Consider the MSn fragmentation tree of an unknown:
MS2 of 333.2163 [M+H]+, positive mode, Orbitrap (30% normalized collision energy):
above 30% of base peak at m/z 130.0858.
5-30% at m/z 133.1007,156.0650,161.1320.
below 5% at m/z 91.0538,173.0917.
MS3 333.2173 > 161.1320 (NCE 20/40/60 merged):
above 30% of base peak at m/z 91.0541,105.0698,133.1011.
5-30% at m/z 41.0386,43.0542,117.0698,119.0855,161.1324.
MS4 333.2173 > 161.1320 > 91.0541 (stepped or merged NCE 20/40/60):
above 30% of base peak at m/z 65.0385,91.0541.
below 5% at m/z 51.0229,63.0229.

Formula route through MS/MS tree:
C19H29N2O3+ -(C7H12N2O3)-> C12H17+
formula	C19H28N2O3
name	N-{1-[4-(propan-2-yl)phenyl]propyl}-3,9-dioxa-7-azabicyclo[3.3.1]nonane-7-carboxamide
smiles	CCC(NC(=O)N1CC2COCC(C1)O2)c1ccc(C(C)C)cc1
